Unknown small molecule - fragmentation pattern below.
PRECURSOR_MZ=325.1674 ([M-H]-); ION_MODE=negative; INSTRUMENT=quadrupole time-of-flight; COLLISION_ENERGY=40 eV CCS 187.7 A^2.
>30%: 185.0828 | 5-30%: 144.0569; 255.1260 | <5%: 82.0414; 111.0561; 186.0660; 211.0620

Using [M-H]-, the arithmetic 325.1674 + 1.0073 gives 326.1747 Da for M.
Accurate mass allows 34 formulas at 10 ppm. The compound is C18H22N4O2 (+1.2 ppm, 10 rings plus double bonds).
Fragment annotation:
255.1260 C14H15N4O-, loss of C4H6O
185.0828 C10H9N4-, loss of C8H12O2
144.0569 C8H6N3-, loss of C10H15NO2
Annotation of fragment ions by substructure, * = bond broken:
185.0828 *Nc1cc(N*)nc(-c2ccccc2)n1
It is N-(6-butanamido-2-phenylpyrimidin-4-yl)butanamide, C18H22N4O2; SMILES string CCCC(=O)Nc1cc(NC(=O)CCC)nc(-c2ccccc2)n1.
